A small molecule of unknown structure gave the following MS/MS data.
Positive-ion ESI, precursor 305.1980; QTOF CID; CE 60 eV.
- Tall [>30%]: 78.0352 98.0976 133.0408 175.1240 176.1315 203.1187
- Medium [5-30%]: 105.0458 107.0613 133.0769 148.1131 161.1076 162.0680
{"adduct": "[M+H]+", "formula": "C16H24N4O2", "smiles": "CCN(CC(N)=O)C(=O)c1ccc(N2CCC(C)CC2)nc1"}
